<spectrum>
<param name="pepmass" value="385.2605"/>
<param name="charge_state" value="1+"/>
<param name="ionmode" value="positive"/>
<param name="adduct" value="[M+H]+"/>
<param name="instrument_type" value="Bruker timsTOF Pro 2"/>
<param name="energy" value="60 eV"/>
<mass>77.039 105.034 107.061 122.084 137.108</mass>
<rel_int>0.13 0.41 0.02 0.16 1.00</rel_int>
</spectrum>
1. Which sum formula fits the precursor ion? C22H33N4O2+
2. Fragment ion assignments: 137.108 C8H13N2+; 122.084 C7H10N2+; 105.034 C7H5O+; 77.039 C6H5+
3. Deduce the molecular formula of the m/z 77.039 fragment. C6H5+
4. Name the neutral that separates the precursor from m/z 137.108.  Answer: C14H20N2O2
5. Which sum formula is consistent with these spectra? C22H32N4O2
6. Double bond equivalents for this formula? 9
7. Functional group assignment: amide, benzene ring, pyrazole
8. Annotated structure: c1(C(=O)NC(C(=O)N(C)Cc2cc(C(C)(C)C)[nH]n2)C(C)CC)ccccc1
